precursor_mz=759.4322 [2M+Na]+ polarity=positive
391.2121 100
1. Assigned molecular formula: C21H28N4O2
2. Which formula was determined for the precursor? C42H56N8NaO4+
3. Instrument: Bruker timsTOF Pro 2
4. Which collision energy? 40 eV
5. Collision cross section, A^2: 275.4
